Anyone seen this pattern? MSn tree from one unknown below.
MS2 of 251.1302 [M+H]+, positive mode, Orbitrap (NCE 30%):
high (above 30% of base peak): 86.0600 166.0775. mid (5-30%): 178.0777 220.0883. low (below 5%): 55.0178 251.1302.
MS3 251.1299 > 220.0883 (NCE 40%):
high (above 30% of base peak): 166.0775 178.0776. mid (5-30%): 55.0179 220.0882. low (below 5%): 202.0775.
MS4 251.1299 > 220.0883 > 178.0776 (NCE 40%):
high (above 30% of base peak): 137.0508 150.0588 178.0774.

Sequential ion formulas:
C12H16FN4O+ -(CH5N)-> C11H11FN3O+ -(C2H2O)-> C9H9FN3+
1. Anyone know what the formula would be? C12H15FN4O
2. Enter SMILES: CNC(=O)CCNc1nc2ccc(F)cc2n1C
